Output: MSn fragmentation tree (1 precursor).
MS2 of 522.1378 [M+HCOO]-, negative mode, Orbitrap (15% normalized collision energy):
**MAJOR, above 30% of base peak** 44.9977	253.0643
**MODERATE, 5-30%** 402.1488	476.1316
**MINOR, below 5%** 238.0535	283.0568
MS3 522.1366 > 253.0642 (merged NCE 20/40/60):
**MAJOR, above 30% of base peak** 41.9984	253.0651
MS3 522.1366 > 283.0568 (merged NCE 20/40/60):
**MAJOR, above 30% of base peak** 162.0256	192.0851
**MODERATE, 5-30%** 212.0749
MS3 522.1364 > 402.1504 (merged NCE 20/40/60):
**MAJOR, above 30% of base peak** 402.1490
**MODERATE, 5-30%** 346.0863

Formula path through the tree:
C23H28N3O7S2- -(C12H15NO4S)-> C11H13N2O3S-
{"formula": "C22H27N3O5S2", "smiles": "CCCCN1C(SCC(=O)NCc2cccc(OC)c2OC)=NS(=O)(=O)c2ccccc21"}
